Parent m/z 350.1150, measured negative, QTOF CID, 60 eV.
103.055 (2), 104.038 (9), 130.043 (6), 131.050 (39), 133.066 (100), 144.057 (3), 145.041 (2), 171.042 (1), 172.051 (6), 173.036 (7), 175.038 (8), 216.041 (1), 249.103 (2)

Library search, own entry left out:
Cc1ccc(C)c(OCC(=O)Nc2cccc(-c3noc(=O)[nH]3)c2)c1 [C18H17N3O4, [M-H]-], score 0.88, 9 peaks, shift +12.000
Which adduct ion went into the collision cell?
[M-H]-
What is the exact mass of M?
351.1219
Elemental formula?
C19H17N3O4
Annotate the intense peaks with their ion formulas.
172.051 C9H6N3O-; 133.066 C9H9O-; 131.050 C9H7O-
From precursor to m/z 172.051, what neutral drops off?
C10H10O3
Structure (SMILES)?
O=C(COc1ccc2c(c1)CCC2)Nc1cccc(-c2noc(=O)[nH]2)c1
